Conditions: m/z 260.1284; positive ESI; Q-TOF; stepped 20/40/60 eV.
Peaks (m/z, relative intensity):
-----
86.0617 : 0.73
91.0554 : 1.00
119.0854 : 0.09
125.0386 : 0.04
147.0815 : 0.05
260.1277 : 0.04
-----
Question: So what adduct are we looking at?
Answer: [M+H-H2O]+
Question: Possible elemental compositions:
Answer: C15H19NO4 (+1.0 ppm), C10H20ClN5O2 (+4.1 ppm), C16H20FNS (+5.9 ppm), C13H24FNS2 (-6.2 ppm), C6H18F3N7S (+7.4 ppm); 15 CHNOPSFCl formulas within 10 ppm
Question: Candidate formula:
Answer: C15H19NO4
Question: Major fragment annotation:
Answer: 147.0815 C10H11O+; 119.0854 C9H11+; 91.0554 C7H7+; 86.0617 C4H8NO+
Question: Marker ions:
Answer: 91.0554 = benzyl/tropylium
Question: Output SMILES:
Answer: CC(Cc1ccccc1)C(=O)N1CCOCC1C(=O)O
